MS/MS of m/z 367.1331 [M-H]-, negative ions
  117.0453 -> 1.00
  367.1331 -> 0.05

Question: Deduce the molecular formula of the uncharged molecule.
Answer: C20H21ClN4O
Question: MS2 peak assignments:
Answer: 117.0453 C7H5N2-
Question: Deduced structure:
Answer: Cc1ccc(Cl)cc1N1CCC(CNC(=O)c2c[nH]c3ncccc23)C1
Question: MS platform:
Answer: Orbitrap ID-X
Question: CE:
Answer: 45% (normalized)
